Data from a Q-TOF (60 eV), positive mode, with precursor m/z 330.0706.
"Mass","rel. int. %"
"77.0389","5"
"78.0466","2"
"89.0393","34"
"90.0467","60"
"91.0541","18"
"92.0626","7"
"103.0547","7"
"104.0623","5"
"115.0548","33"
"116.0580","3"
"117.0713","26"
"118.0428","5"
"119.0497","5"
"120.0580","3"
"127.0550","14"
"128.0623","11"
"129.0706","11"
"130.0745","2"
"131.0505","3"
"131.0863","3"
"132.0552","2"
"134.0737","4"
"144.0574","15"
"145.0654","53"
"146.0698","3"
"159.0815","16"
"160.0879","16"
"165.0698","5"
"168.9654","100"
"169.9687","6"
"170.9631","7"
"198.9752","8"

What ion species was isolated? [M+H]+
Give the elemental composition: C14H20BrNO3
Best-matching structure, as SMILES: CCC(=O)NCC(CO)Cc1cc(Br)ccc1OC
